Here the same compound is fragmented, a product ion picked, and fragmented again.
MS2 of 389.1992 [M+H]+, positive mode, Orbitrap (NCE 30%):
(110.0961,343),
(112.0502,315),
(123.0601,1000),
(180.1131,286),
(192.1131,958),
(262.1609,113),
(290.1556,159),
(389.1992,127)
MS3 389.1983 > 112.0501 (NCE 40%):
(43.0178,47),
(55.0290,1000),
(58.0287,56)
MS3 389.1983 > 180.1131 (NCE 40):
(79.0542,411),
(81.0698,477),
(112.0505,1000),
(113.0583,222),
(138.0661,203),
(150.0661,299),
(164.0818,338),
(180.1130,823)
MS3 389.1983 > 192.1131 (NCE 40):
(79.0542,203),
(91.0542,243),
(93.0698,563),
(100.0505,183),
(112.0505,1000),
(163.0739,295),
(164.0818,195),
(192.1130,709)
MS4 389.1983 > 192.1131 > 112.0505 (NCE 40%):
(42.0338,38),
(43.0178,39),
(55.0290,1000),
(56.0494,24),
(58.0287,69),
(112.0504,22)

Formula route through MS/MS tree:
C20H26FN4O3+ -(C16H20FNO2)-> C4H6N3O+
C20H26FN4O3+ -(C11H12FNO2)-> C9H14N3O+
C20H26FN4O3+ -(C10H12FNO2)-> C10H14N3O+ -(C6H8)-> C4H6N3O+
FORMULA	C20H25FN4O3
SMILES	Cn1c(C2C(C3CC3)CCN2C(=O)COCCc2cccc(F)c2)n[nH]c1=O
